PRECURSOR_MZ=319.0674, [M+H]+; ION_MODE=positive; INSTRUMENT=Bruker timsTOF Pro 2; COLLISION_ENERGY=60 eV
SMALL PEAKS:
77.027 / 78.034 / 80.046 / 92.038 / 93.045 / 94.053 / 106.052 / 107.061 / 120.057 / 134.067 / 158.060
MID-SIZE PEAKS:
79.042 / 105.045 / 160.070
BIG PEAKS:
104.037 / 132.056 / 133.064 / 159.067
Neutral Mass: 318.0587
Precursor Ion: C14H12FN4O2S+
Formula: C14H11FN4O2S
Rdbe: 11
Groups: sulfonamide; benzene ring; pyridine; pyrazole; aryl fluoride
Smiles: c1cc(-n2cccn2)c(NS(=O)(=O)c2ccc(F)cc2)cn1
